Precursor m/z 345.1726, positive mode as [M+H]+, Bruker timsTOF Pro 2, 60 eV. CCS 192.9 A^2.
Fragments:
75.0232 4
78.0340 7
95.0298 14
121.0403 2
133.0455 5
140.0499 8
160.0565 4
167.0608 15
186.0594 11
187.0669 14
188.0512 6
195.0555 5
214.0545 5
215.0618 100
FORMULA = C18H21FN4O2
SMILES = c1ccc(Nc2ncccc2C(=O)NCC(=O)NC(C)(C)C)cc1F
NAME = N-tert-butyl-2-({2-[(3-fluorophenyl)amino]pyridin-3-yl}formamido)acetamide
